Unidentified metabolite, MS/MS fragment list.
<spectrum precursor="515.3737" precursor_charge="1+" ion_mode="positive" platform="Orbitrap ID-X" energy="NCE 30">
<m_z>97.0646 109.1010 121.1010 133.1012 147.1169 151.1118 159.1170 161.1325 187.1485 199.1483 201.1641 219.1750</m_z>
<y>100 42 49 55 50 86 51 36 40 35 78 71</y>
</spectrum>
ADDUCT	[M+H]+
NEUTRAL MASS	514.3658
PRECURSOR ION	C32H51O5+
FORMULA	C32H50O5
RDBE	8
CLASS	Triterpenoids
NAME	Alisol B 23-acetate
SMILES	O(C(C)=O)C(CC(C)C1=C2CC(O)C3C4(C)CCC(=O)C(C)(C)C4CCC3(C)C2(C)CC1)C1OC1(C)C
MAIN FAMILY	Alismataceae
